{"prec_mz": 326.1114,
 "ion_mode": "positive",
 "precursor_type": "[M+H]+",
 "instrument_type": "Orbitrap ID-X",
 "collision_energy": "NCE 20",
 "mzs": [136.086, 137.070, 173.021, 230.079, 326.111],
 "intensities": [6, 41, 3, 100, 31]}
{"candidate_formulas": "C15H14F3N3O2 (+1.0 ppm), C12H24ClN3OS2 (-2.5 ppm), C12H16ClN7O2 (-3.9 ppm); 32 CHNOPSFCl formulas within 5 ppm", "formula": "C15H14F3N3O2", "groups": "amide, benzene ring, trifluoromethyl", "smiles": "C(=O)(NCCCn1ncccc1=O)c1ccc(C(F)(F)F)cc1"}
